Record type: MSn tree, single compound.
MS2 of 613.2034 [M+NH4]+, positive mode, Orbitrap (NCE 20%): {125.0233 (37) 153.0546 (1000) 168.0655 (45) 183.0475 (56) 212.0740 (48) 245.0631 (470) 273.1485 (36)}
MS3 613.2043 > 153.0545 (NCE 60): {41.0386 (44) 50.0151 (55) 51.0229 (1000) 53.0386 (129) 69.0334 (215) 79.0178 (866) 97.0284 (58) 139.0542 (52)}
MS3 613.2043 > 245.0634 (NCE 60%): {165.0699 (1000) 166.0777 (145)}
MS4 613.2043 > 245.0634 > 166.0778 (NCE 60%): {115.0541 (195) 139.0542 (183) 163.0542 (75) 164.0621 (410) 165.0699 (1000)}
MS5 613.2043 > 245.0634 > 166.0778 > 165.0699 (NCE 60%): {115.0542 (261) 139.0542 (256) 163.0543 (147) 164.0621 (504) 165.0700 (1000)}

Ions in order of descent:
C31H37N2O7S2+ -(C23H28N2O4S2)-> C8H9O3+
C31H37N2O7S2+ -(C17H24N2O5S)-> C14H13O2S+ -(CH3O2S)-> C13H10+ -(H)-> C13H9+
1. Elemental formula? C31H33NO7S2
2. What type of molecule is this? Benzene and substituted derivatives / Biphenyls and derivatives
3. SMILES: CCOC(=O)c1ccc(CN(Cc2ccc(-c3cccc(S(C)(=O)=O)c3)cc2)S(=O)(=O)c2c(C)cc(C)cc2C)o1
